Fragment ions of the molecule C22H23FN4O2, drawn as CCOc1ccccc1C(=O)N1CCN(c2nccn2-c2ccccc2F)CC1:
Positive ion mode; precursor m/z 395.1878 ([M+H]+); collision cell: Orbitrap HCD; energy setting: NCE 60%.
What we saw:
55.018,0.06 C3H3O+;65.039,0.03 C5H5+;91.054,0.08 C7H7+;93.070,0.19 C7H9+;95.049,0.03 C6H7O+;103.054,0.11 C8H7+;121.028,0.52 C7H5O2+;121.065,1.00 C8H9O+;131.049,0.21 C9H7O+;149.060,0.18 C9H9O2+
